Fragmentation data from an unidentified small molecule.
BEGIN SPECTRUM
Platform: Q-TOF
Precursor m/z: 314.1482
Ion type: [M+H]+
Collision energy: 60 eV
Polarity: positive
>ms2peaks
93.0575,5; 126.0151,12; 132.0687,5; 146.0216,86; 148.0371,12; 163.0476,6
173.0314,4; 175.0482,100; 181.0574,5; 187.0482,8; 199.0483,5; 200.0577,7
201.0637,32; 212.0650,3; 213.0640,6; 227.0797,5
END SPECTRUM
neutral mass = 313.1402
precursor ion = C15H19F3N3O+
fragments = 201.0637 C9H8F3N2+, 175.0482 C7H6F3N2+, 146.0216 C6H3F3N+
formula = C15H18F3N3O
rdbe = 7
groups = amide; aniline nitrogen; pyridine; piperidine; trifluoromethyl
smiles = O=C(NC1CC1)C1CCN(c2cc(C(F)(F)F)ccn2)CC1
